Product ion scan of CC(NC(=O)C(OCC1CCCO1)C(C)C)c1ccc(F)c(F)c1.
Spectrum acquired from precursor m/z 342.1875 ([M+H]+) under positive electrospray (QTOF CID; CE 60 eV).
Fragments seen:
strong (>30%): 101.039 [C8H5+] 121.045 [C8H6F+] 141.051 [C8H7F2+]
medium (5-30%): 75.023 [C6H3+] 85.065 [C5H9O+] 91.054 [C7H7+] 115.036 [C6H5F2+] 139.036 [C8H5F2+]
Collision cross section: 181.2
